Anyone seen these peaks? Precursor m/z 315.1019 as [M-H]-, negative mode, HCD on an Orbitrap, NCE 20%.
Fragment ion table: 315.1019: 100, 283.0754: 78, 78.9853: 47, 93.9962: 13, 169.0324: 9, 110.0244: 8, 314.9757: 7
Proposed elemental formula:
C13H20N2O5S
Predicted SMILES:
COC1(CNC(=O)c2ccoc2)CCN(S(C)(=O)=O)CC1
